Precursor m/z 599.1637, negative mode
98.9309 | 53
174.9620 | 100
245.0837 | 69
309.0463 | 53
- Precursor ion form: [M-H]-
- Molecular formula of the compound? C31H29ClN6O3S
- Peak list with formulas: 174.9620 C6H4ClO2S-
- 2D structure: C1CNCC(Nc2nccc(-c3cccnc3Oc3c(C)ccc4c(NS(=O)(=O)c5ccccc5Cl)cccc34)n2)C1
- Compound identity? Kira8
- Which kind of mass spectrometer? Orbitrap ID-X
- Collision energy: NCE 60%
